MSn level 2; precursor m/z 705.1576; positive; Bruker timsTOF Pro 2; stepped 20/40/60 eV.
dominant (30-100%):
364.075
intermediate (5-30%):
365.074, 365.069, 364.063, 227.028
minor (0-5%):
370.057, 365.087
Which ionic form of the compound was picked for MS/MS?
[2M+Na]+
Composition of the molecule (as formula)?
C17H15N3O3S
Which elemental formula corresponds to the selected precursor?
C34H30N6NaO6S2+
